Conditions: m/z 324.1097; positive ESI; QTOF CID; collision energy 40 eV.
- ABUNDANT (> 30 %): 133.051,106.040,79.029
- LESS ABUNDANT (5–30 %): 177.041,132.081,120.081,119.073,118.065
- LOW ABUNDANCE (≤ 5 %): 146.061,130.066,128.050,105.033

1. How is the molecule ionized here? [M+H]+
2. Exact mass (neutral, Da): 323.1018
3. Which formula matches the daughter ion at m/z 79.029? C4H3N2+
4. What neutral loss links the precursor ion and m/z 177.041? C9H9NO
5. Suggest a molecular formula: C16H13N5O3
6. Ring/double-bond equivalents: 13
7. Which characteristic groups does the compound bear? amide; benzene ring; pyrimidine
8. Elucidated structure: c1(-c2ncccn2)noc(=O)n1CC(=O)N1CCc2ccccc21
